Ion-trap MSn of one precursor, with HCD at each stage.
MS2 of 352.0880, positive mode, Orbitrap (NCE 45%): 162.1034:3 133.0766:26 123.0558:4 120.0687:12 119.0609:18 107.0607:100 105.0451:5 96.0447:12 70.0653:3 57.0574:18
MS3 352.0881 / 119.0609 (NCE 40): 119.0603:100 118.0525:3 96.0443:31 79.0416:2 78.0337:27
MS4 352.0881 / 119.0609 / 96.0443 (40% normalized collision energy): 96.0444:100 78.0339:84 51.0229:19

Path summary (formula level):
C16H19ClN3O2S+, minus C9H12ClNO2S gives C7H7N2+
1. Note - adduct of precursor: [M+H]+
2. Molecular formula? C16H18ClN3O2S
3. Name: 3-chloro-N,2-dimethyl-N-[1-(pyridin-2-yl)azetidin-3-yl]benzene-1-sulfonamide
4. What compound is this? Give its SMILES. Cc1c(Cl)cccc1S(=O)(=O)N(C)C1CN(c2ccccn2)C1
